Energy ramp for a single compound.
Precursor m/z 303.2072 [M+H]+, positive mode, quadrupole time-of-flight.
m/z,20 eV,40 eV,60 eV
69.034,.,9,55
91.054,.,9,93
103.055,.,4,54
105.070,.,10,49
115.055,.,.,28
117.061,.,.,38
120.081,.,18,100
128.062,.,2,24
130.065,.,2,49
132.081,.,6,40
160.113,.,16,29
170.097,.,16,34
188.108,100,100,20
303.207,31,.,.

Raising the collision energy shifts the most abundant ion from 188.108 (C12H14NO+) to 120.081 (C8H10N+).
{"formula": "C18H26N2O2", "smiles": "O=C1CCCN1CC(NCC1CCCCO1)c1ccccc1", "name": "1-(2-{[(oxan-2-yl)methyl]amino}-2-phenylethyl)pyrrolidin-2-one"}
